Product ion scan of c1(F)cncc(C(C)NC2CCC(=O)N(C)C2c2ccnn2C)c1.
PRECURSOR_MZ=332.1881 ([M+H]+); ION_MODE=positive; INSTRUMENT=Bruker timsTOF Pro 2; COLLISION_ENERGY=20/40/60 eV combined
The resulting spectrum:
95.061 = 38, 96.025 = 12, 109.077 = 8, 124.056 = 84, 124.088 = 6, 126.072 = 7, 133.076 = 11, 136.088 = 21, 148.088 = 7, 150.103 = 64, 177.090 = 17, 178.098 = 78, 192.113 = 7, 208.133 = 40, 209.140 = 39, 247.136 = 5, 259.136 = 9, 301.147 = 20, 332.189 = 100
